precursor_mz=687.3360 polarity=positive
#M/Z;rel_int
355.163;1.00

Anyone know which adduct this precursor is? [2M+Na]+. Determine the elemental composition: C18H24N2O4. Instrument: Bruker timsTOF Pro 2. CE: 40 eV. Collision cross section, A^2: 251.5.
